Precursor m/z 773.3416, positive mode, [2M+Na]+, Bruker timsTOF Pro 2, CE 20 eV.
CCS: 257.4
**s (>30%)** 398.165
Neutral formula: C20H23F2N3O2.
